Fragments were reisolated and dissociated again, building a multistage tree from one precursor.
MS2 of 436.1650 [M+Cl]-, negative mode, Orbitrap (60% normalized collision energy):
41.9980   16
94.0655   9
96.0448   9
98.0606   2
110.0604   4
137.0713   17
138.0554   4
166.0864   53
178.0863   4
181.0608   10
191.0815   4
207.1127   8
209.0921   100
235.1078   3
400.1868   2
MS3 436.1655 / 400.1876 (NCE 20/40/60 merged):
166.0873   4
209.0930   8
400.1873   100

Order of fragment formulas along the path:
C21H27ClN3O5-, minus ClH gives C21H26N3O5-
Suggest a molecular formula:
C21H27N3O5
Structure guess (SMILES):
C(=O)(OCC)c1c(C)[nH]c(C(=O)N2CCCC(C(=O)NCc3ccco3)C2)c1C
Name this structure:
ETHYL 5-(3-{[(FURAN-2-YL)METHYL]CARBAMOYL}PIPERIDINE-1-CARBONYL)-2,4-DIMETHYL-1H-PYRROLE-3-CARBOXYLATE
